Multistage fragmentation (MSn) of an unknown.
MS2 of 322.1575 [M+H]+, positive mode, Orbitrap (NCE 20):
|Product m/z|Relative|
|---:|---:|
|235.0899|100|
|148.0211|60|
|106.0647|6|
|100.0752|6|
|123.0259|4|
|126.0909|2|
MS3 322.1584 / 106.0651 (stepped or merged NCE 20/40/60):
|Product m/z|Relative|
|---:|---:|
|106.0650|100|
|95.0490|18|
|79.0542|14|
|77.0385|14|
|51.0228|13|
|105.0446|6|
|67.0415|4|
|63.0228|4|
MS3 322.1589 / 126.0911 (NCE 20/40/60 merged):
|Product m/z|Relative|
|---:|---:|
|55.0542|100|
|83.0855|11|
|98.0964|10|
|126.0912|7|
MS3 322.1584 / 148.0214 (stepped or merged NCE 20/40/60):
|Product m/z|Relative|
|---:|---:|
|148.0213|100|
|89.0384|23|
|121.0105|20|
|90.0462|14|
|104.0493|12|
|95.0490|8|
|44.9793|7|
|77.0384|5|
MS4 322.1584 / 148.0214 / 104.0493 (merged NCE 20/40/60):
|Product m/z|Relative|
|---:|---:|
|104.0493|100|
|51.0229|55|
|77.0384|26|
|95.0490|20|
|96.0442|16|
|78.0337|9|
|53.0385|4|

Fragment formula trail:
C16H24N3O2S+, minus C9H16N2O2S gives C7H8N+
C16H24N3O2S+, minus C8H18N2O2 gives C8H6NS+, minus CS gives C7H6N+
{"formula": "C16H23N3O2S", "smiles": "O=C(CCC)NC(=S)Nc1ccc(CN2CCOCC2)cc1"}
